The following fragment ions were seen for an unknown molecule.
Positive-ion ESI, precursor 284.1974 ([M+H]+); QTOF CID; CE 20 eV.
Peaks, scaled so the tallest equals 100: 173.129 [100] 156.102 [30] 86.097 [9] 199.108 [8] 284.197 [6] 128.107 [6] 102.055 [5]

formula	C14H25N3O3
smiles	COCC(=O)N1CCC(NC(=O)NC2CCCC2)CC1
